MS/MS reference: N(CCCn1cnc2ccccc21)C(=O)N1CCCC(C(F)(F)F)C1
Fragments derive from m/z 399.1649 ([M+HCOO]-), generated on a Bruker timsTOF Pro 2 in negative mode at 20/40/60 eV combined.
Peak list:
117.046 = 94 C7H5N2-
175.085 = 2
200.083 = 6 C11H10N3O-
293.140 = 24 C17H17N4O-
333.155 = 89
353.160 = 100 C17H20F3N4O-
CCS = 192.3
